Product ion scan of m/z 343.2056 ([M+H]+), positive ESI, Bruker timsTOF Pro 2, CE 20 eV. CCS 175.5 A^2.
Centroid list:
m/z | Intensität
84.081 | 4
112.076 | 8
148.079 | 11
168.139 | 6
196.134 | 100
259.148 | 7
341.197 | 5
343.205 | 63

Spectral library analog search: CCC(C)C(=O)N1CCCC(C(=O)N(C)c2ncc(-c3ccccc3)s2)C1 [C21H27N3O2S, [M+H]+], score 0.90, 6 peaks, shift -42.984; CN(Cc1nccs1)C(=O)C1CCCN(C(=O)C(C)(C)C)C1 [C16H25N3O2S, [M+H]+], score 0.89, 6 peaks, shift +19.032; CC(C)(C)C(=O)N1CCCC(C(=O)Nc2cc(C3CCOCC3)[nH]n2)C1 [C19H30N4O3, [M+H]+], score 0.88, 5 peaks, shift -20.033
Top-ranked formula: C17H30N2O3S
Product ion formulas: 259.148 C12H23N2O2S+, 196.134 C11H18NO2+, 168.139 C10H18NO+, 148.079 C6H14NOS+, 112.076 C6H10NO+
Q: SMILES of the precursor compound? CCC(C)C(=O)N1CCCC(C(=O)N2CCS(=O)C(C)C2C)C1
